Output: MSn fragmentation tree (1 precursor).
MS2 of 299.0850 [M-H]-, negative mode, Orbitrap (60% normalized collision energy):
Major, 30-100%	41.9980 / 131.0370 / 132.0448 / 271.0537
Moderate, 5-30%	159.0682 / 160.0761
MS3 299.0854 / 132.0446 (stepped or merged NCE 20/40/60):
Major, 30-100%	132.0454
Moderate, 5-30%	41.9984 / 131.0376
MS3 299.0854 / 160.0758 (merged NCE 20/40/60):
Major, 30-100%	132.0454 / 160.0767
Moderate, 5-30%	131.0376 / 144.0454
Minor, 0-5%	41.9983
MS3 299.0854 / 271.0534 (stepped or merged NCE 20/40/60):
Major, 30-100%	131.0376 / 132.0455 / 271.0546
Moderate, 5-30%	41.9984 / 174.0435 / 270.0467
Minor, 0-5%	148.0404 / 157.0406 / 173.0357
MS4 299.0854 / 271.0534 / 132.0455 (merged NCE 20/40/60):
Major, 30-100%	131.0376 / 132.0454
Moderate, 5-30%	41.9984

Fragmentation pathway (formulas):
C16H15N2O2S-, minus C8H9NOS gives C8H6NO-
C16H15N2O2S-, minus C6H5NOS gives C10H10NO-
C16H15N2O2S-, minus C2H4 gives C14H11N2O2S-, minus C6H5NOS gives C8H6NO-
Q: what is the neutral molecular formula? C16H16N2O2S
Output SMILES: s1cccc1CNC(=O)c1ccc2c(c1)CC(=O)N2CC
Substance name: 1-ETHYL-2-OXO-N-[(THIOPHEN-2-YL)METHYL]-2,3-DIHYDRO-1H-INDOLE-5-CARBOXAMIDE
